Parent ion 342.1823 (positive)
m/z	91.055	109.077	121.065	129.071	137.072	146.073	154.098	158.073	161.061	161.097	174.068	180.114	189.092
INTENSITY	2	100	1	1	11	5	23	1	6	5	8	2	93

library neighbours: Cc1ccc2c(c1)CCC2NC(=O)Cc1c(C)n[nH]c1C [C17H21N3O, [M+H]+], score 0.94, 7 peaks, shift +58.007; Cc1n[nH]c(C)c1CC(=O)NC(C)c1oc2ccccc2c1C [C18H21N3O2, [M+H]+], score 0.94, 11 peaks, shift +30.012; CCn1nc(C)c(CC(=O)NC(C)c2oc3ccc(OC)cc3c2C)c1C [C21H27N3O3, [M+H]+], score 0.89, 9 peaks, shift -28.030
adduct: [M+H]+
formula: C19H23N3O3
precursor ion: C19H24N3O3+
fragments: 189.092 C12H13O2+, 161.097 C11H13O+, 161.061 C10H9O2+, 154.098 C7H12N3O+, 137.072 C7H9N2O+, 109.077 C6H9N2+
smiles: COc1ccc2oc(C(C)NC(=O)Cc3c(C)n[nH]c3C)c(C)c2c1
instrument: Bruker timsTOF Pro 2
collision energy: 40 eV
ccs: 179.3
